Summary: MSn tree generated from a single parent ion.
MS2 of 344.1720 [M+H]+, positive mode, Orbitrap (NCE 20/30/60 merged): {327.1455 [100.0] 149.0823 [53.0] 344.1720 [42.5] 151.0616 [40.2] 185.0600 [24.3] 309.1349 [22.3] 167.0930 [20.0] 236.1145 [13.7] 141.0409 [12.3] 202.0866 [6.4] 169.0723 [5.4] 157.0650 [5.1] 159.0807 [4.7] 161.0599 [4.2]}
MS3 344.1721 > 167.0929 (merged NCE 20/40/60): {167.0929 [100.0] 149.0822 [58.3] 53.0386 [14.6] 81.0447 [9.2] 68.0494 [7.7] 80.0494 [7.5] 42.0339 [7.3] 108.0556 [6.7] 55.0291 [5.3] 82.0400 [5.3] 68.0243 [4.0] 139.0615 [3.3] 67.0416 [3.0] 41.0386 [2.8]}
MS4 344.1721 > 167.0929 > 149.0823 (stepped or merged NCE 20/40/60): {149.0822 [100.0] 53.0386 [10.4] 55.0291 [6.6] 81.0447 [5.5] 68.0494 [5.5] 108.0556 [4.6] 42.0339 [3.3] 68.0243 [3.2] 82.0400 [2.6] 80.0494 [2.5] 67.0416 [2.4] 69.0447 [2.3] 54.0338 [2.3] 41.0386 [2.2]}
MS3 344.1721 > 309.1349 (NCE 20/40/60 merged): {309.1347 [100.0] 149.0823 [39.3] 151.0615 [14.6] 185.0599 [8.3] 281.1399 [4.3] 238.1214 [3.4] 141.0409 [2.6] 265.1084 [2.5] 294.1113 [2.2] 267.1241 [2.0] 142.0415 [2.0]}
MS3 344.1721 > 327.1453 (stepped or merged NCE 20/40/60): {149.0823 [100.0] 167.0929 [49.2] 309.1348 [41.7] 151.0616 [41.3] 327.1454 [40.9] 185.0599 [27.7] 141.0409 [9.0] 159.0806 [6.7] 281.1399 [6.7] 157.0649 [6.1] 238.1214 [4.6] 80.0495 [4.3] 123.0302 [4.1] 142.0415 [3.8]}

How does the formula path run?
C17H22N5O3+ -(H5NO)-> C17H17N4O2+
C17H22N5O3+ -(H3N)-> C17H19N4O3+
{"formula": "C17H21N5O3", "smiles": "COc1ccc(C2C(C(N)=O)=C(C)Nc3nc(CCCO)nn32)cc1"}
